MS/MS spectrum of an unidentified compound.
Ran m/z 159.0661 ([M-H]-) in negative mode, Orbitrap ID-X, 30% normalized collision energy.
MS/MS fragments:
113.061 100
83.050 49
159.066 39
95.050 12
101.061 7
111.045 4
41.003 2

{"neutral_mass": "160.0736", "neutral_losses": "CH2O2 (formic acid (or H2O + CO)) to 113.061", "formula": "C7H12O4", "rdbe": "2", "smiles": "CC(O)(C(=O)O)C1CCOC1", "name": "2-hydroxy-2-(oxolan-3-yl)propanoic acid"}
